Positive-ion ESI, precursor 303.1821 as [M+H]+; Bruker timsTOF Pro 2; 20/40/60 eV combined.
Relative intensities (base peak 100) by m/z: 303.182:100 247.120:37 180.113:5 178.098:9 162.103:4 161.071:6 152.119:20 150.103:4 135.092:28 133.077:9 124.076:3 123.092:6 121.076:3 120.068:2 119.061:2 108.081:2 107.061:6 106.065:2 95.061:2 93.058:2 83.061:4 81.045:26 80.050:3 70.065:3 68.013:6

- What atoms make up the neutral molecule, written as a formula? C16H22N4O2
- SMILES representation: CCC(C)c1cc(C(=O)N2CCCC(c3ccn[nH]3)C2)on1
